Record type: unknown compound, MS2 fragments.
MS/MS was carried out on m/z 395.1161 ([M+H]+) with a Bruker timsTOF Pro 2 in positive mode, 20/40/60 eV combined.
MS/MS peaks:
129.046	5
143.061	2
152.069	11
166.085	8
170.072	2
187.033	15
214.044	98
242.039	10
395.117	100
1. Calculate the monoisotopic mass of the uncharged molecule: 394.1075
2. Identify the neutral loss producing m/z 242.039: C6H10F3N
3. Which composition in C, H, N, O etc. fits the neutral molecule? C18H17F3N4OS
4. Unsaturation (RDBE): 11
5. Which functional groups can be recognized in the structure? amide; benzene ring; piperidine; imidazole; thiazole; trifluoromethyl
6. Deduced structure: O=C(Cn1c(-c2cscn2)nc2ccccc21)N1CCCC(C(F)(F)F)C1
